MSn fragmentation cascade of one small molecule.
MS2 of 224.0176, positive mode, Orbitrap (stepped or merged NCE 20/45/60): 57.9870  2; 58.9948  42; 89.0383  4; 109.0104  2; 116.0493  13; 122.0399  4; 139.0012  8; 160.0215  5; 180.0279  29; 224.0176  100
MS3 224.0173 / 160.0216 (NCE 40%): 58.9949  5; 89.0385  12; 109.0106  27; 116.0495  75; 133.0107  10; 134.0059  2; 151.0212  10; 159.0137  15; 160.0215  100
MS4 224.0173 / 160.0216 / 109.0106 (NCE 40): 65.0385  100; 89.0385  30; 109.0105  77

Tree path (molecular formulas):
C10H7FNO2S+, minus CHFO2 gives C9H6NS+, minus C3HN gives C6H5S+
Question: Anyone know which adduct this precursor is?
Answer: [M+H]+
Question: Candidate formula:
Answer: C10H6FNO2S
Question: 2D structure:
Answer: O=C(O)c1cnc(-c2ccccc2F)s1
